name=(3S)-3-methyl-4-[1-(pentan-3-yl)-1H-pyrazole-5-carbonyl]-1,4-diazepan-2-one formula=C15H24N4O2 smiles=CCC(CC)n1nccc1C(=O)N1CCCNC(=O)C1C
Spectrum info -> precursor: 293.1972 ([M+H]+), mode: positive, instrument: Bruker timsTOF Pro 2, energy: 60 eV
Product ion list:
#m/z, 相対強度 %
94.0401, 11
95.0241, 100
124.0509, 7
152.0817, 2
Ion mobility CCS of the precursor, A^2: 166.5
